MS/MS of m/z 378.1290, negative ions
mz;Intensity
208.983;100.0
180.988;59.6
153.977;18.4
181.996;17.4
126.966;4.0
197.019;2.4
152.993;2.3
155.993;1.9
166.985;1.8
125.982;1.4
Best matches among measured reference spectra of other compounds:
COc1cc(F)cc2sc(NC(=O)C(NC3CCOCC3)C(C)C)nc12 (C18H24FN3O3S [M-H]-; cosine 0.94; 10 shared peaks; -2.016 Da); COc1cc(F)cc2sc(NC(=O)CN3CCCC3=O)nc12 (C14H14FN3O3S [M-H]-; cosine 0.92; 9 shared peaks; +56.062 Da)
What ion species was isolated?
[M-H]-
Monoisotopic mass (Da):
379.1366
What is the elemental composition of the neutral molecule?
C18H22FN3O3S
Annotate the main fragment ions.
208.983 C8H2FN2O2S-, 181.996 C7H3FN2OS-, 180.988 C7H2FN2OS-
Canonical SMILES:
COc1cc(F)cc2sc(NC(=O)C3COCCN3C3CCCC3)nc12
Which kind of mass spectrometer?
Bruker timsTOF Pro 2
Collision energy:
60 eV
CCS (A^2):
192.9
